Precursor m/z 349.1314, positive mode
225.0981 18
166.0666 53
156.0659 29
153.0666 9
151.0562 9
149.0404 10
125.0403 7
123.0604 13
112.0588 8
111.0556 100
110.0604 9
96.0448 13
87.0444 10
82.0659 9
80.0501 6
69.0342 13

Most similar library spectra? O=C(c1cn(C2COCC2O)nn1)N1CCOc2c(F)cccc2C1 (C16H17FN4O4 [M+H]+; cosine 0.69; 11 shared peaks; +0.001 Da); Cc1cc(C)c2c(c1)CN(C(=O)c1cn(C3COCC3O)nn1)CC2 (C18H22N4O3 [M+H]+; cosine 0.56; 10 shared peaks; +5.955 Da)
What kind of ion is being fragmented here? [M+H]+
Mass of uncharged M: 348.1234
Which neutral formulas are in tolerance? C16H17FN4O4 (+2.1 ppm), C15H21FO8 (+6.0 ppm), C18H21ClF4 (-7.7 ppm), C11H15F3N8O2 (-8.3 ppm), C12H13FN10O2 (+9.8 ppm); 88 CHNOPSFCl formulas within 10 ppm
Which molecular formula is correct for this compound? C16H17FN4O4
Proposed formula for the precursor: C16H18FN4O4+
What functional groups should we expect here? amide; alcohol; benzene ring; aryl fluoride
Assigned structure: C1OCC(O)C1n1cc(C(=O)N2CCOc3cccc(F)c3C2)nn1
Which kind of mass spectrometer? Bruker timsTOF Pro 2
CE: 40 eV
Collision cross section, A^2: 175.0
